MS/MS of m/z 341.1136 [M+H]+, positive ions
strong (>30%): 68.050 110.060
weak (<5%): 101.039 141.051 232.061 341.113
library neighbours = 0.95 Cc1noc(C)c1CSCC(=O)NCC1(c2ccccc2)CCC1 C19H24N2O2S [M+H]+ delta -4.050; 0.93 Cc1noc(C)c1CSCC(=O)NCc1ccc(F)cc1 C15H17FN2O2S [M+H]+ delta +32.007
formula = C16H18F2N2O2S
fragments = 141.051 C8H7F2+, 110.060 C6H8NO+, 68.050 C4H6N+
smiles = Cc1noc(C)c1CSCC(=O)NC(C)c1ccc(F)c(F)c1
name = N-[1-(3,4-difluorophenyl)ethyl]-2-{[(3,5-dimethyl-1,2-oxazol-4-yl)methyl]sulfanyl}acetamide
instrument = Bruker timsTOF Pro 2
collision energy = 20/40/60 eV combined
ccs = 166.1
